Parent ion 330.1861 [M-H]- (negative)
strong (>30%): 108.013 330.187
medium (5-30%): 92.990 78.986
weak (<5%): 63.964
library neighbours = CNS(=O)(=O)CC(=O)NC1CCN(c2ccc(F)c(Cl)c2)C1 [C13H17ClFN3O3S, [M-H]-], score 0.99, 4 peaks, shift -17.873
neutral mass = 331.1930
formula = C15H29N3O3S
precursor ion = C15H28N3O3S-
fragments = 108.013 C2H6NO2S-; 92.990 CH3NO2S-; 78.986 CH3O2S-
groups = amide, tertiary amine, sulfonamide, piperidine
smiles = CNS(=O)(=O)CC(=O)NCC1(N2CCCCC2)CCCCC1
instrument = Bruker timsTOF Pro 2
collision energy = stepped 20/40/60 eV
ccs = 179.0
